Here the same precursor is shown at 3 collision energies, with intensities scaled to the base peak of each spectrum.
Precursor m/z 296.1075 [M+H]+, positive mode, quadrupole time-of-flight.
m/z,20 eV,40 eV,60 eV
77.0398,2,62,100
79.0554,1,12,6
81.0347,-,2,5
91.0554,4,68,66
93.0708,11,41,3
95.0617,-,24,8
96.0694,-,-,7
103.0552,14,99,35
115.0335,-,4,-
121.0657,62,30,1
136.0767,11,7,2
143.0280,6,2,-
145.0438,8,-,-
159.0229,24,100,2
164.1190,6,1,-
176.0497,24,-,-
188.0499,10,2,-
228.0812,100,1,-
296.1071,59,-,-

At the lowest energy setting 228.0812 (C9H14N3O2S+) is the base peak; at the highest, 77.0398 (C6H5+) is.
1. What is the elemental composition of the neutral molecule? C13H17N3O3S
2. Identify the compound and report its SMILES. Cc1nc(S(=O)(=O)N2CCCC2c2ccco2)cn1C
3. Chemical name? 4-{[2-(furan-2-yl)pyrrolidin-1-yl]sulfonyl}-1,2-dimethyl-1H-imidazole
